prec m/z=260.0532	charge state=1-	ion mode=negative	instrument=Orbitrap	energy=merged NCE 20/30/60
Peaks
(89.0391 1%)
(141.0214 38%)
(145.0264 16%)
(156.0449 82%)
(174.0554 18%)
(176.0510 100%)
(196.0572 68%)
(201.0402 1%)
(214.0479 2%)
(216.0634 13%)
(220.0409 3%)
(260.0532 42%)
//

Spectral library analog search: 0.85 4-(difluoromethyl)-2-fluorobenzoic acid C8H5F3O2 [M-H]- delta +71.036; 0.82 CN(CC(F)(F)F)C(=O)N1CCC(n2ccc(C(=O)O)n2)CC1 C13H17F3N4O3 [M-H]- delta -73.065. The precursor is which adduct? [M-H]-. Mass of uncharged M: 261.0613. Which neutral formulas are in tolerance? C8H17ClFNO3S (+1.2 ppm), C7H17FNO4PS (+1.8 ppm), C9H7N7O3 (-2.1 ppm), C11H10F3NO3 (-3.1 ppm); 17 CHNOPSFCl formulas within 5 ppm. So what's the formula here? C11H10F3NO3. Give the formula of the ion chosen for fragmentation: C11H9F3NO3-. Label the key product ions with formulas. 196.0572 C10H8F2NO-; 176.0510 C10H7FNO-; 156.0449 C10H6NO-. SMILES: C(F)(F)(F)c1cccc(C(=O)N(C)CC(=O)O)c1.
